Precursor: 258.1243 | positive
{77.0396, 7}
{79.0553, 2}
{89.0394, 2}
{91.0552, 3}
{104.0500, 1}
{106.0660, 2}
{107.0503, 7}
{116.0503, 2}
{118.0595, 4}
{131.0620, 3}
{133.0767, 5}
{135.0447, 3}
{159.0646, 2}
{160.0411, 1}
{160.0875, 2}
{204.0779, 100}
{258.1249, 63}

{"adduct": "[M+H]+", "neutral_mass": "257.1164", "formula": "C14H15N3O2", "fragments": "204.0779 C10H10N3O2+; 135.0447 C8H7O2+; 107.0503 C7H7O+; 77.0396 C6H5+", "diagnostic_ions": "77.0396 = phenyl", "smiles": "Cc1cc(C(=O)OC2CCC2)ccc1-n1cncn1", "instrument": "Bruker timsTOF Pro 2", "collision_energy": "stepped 20/40/60 eV", "ccs": "170.9"}
